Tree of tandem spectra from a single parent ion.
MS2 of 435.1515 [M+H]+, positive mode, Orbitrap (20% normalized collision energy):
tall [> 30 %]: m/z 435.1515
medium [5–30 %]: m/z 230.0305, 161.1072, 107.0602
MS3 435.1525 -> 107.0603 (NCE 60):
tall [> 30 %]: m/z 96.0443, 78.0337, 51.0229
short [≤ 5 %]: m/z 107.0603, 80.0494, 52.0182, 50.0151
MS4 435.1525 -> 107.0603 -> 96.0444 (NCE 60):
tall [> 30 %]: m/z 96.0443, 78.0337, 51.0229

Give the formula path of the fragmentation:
C20H27N4O3S2+ -(C14H20N2O3S2)-> C6H7N2+
Question: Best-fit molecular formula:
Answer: C20H26N4O3S2
Question: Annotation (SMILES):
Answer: O=C(NC1CCN(c2ccccn2)CC1)C1CCCCN1S(=O)(=O)c1cccs1
